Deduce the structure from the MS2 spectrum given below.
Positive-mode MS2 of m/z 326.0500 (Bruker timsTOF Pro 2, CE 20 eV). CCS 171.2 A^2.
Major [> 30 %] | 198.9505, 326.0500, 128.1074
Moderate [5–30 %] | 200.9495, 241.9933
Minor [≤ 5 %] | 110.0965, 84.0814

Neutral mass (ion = [M+H]+): 326.0500 - 1.0073 = 325.0427 Da.
Elemental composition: C13H16BrN3O2, +0.4 ppm, RDBE 7.
Peak-by-peak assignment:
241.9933 C8H9BrN3O+, loss of C5H8O
198.9505 C6H4BrN2O+, loss of C7H13NO
128.1074 C7H14NO+, loss of C6H3BrN2O
Matched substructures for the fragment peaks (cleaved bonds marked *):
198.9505 *C(=O)Nc1cncc(Br)c1
128.1074 *N1CCOCC2(CC2)C1
Compound: N-(5-bromopyridin-3-yl)-5-oxa-8-azaspiro[2.6]nonane-8-carboxamide. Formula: C13H16BrN3O2. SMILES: O=C(Nc1cncc(Br)c1)N1CCOCC2(CC2)C1.
Positional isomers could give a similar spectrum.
